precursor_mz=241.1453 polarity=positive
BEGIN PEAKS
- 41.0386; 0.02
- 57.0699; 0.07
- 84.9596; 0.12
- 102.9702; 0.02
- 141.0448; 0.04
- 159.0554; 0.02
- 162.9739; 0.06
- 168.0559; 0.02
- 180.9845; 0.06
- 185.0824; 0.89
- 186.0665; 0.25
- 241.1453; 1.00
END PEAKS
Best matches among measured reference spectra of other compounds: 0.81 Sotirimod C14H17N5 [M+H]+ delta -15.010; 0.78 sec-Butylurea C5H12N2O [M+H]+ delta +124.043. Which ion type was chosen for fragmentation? [M+H]+. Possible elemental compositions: C14H16N4 (+2.2 ppm), C11H17FN4O (-2.6 ppm), C10H21FO5 (+3.0 ppm), C6H20N6O2S (+4.9 ppm). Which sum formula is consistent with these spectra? C14H16N4. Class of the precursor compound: Imidazoquinolines. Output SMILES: CC(C)Cn1cnc2c(N)nc3ccccc3c21. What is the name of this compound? Imiquimod. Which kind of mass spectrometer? Orbitrap ID-X. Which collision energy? merged NCE 20/45/60.
